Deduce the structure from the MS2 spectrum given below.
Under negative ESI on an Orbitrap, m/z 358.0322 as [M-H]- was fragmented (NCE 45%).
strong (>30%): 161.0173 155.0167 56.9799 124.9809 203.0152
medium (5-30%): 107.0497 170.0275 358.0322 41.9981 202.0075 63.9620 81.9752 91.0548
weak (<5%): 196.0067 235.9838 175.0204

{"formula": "C16H13N3O3S2", "smiles": "c1(C)ccc(S(=O)(=O)NC(=O)c2csc(-c3ccccn3)n2)cc1"}
